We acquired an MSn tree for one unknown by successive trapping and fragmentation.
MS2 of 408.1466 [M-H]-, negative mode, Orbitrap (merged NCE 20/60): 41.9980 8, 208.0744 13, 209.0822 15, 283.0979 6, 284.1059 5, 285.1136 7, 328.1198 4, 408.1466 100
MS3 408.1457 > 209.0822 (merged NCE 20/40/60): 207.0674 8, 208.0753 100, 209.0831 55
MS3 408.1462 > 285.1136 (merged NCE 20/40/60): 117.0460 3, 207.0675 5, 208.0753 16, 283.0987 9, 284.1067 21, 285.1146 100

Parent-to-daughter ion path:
C24H18N5O2- -(C12H9NO2)-> C12H9N4-
C24H18N5O2- -(C6H5NO2)-> C18H13N4-
formula: C24H19N5O2
name: N-[(FURAN-2-YL)METHYL]-3-({2-PHENYLIMIDAZO[1,2-A]PYRAZIN-3-YL}AMINO)BENZAMIDE
smiles: O=C(NCc1ccco1)c1cccc(Nc2c(-c3ccccc3)nc3cnccn23)c1
